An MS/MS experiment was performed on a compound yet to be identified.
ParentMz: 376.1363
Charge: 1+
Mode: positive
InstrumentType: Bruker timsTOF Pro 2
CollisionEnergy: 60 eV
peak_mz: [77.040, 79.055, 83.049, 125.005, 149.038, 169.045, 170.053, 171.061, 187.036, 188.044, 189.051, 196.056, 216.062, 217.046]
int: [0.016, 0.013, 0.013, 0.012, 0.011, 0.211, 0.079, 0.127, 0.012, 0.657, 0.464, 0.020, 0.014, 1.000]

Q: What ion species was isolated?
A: [M+H]+
Q: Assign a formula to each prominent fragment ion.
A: 217.046 C13H7F2O+, 189.051 C12H7F2+, 188.044 C12H6F2+, 170.053 C12H7F+
Q: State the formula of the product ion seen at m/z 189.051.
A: C12H7F2+
Q: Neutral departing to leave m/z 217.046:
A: C7H13NO3
Q: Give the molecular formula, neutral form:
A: C20H19F2NO4
Q: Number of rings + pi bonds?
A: 11
Q: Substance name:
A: 2-(4-{3,4'-difluoro-[1,1'-biphenyl]-4-amido}oxan-4-yl)acetic acid
Q: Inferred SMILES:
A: c1cc(C(=O)NC2(CC(=O)O)CCOCC2)c(F)cc1-c1ccc(F)cc1
